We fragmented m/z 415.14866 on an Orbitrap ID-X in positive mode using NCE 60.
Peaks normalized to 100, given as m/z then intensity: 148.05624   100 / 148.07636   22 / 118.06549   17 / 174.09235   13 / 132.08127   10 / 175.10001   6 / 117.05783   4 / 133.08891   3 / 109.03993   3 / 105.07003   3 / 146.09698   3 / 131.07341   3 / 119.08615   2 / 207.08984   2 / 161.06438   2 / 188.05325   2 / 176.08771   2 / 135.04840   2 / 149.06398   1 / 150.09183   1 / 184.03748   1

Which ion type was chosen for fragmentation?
[M+H]+
If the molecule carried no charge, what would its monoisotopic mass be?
414.1413
Looking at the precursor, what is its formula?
C22H24FN2O3S+
Write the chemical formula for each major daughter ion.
148.05624 C9H7FN+; 132.08127 C9H10N+; 118.06549 C8H8N+
m/z 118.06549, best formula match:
C8H8N+
Which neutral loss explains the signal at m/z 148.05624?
C13H17NO3S
Molecular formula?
C22H23FN2O3S
How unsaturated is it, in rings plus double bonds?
12
Substructures:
amide, aniline nitrogen, sulfonamide, benzene ring, aryl fluoride
Deduced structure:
CC(=O)N1c2ccc(S(=O)(=O)N3CC4(CCC4)c4c(F)cccc43)cc2CC1C
